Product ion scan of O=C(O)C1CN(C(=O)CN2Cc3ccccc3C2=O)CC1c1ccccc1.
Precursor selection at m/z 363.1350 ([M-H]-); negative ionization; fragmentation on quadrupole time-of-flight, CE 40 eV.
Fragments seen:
strong (>30%): 117.071
medium (5-30%): 189.067 190.088
weak (<5%): 115.055 144.046 146.062 171.056
CCS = 192.3
